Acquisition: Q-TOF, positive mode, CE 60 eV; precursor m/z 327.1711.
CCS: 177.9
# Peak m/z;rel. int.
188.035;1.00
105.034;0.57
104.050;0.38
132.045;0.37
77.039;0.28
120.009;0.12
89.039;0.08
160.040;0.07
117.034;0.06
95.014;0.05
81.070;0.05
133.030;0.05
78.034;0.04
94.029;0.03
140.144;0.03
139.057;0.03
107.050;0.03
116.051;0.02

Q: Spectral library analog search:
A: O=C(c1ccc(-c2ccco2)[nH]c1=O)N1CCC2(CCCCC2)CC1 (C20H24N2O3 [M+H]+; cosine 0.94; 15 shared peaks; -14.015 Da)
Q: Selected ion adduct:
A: [M+H]+
Q: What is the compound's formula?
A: C19H22N2O3
Q: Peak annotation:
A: 188.035 C10H6NO3+, 105.034 C7H5O+, 104.050 C7H6N+
Q: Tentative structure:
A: CC1CC2CCCCC2N1C(=O)c1ccc(-c2ccco2)[nH]c1=O
Q: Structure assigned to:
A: 6-(furan-2-yl)-3-(2-methyl-octahydro-1H-indole-1-carbonyl)-1,2-dihydropyridin-2-one
